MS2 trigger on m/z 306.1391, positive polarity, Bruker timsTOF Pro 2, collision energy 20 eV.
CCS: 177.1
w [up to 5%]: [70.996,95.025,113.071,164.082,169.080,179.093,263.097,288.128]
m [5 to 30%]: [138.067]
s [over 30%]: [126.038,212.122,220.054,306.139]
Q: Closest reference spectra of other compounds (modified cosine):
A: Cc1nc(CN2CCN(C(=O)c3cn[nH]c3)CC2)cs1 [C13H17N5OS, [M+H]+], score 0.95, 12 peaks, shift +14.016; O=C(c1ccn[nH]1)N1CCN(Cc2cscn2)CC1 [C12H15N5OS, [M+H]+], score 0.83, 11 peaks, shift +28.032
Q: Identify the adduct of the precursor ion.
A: [M+H]+
Q: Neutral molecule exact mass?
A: 305.1310
Q: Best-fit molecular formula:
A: C14H19N5OS
Q: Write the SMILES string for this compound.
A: CCc1nc(CN2CCN(C(=O)c3cn[nH]c3)CC2)cs1
